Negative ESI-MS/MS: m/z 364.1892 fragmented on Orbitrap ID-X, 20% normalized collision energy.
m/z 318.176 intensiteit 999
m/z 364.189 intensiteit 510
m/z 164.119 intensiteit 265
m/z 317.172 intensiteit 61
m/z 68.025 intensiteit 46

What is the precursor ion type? [M-H]-. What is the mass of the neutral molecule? 365.1964. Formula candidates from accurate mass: C19H23N7O (+0.2 ppm), C24H25F2N (+2.7 ppm), C16H24FN7O2 (-2.9 ppm), C18H27F4NO2 (-3.6 ppm); 21 CHNOPSFCl formulas within 5 ppm. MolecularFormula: C19H23N7O. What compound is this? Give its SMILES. Cc1[nH]ncc1C1CCN(C(=O)Nc2cccc(-c3ncn(C)n3)c2)CC1.
